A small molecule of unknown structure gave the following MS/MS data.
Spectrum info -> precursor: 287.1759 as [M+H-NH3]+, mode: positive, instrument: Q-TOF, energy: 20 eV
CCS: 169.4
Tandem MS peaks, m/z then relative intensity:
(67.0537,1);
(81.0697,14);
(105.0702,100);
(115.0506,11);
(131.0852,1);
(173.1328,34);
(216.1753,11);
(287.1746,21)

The [M+H-NH3]+ assignment implies a neutral mass of 287.1759 + 16.0193 = 303.1952 Da.
Note: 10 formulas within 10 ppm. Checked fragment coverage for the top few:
C17H25N3O2 +1.6 ppm, 99%
C14H26FN3O3 -2.1 ppm, 72%
C10H22FN9O +6.7 ppm, 86%
C15H24F3N3 +9.7 ppm, 92%
The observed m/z 115.0506 matches C4H7N2O2+, which is contained in C17H25N3O2 and absent from C15H24F3N3.
Assigned: C17H25N3O2; ppm error +1.6; rings + double bonds 7.
Annotated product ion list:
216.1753 C15H22N+, loss of C2HNO2
173.1328 C13H17+, loss of C4H6N2O2
115.0506 C4H7N2O2+, loss of C13H16
105.0702 C8H9+, loss of C9H14N2O2
81.0697 C6H9+, loss of C11H14N2O2
Parts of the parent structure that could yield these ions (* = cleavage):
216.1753 *C(C)NCC1(c2cccc(C)c2)CCCC1
173.1328 *CC1(c2cccc(C)c2)CCCC1
115.0506 *C(C)C(=O)NC(N)=O
81.0697 *CC1(*)CCCC1
With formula C17H25N3O2, the structure that explains the spectrum is c1cc(C)cc(C2(CNC(C)C(=O)NC(N)=O)CCCC2)c1.
